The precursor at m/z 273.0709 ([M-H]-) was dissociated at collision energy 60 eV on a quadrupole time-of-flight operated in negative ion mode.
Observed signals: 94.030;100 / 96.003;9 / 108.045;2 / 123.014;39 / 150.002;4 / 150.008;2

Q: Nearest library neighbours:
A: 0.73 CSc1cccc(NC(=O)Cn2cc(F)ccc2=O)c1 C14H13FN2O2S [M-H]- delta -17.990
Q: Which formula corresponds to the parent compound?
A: C14H14N2O2S
Q: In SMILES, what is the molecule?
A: c1ccc(NC(=O)Cn2ccccc2=O)cc1SC
